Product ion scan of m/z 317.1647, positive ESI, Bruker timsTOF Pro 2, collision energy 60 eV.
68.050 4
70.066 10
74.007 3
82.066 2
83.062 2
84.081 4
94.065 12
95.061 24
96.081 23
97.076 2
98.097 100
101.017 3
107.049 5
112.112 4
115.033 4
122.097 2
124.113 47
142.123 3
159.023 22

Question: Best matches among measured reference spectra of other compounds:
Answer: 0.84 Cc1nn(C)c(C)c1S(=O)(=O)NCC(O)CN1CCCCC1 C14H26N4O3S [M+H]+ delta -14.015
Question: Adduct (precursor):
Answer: [M+H]+
Question: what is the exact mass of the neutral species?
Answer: 316.1569
Question: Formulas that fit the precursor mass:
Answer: C13H24N4O3S (+1.6 ppm), C16H20F4N2 (+3.7 ppm), C13H24F4N2S (-7.0 ppm), C14H25N2O4P (+7.1 ppm); 35 CHNOPSFCl formulas within 10 ppm
Question: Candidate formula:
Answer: C13H24N4O3S
Question: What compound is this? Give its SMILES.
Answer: Cc1nc(S(=O)(=O)NCC(O)CN2CCCCC2)cn1C
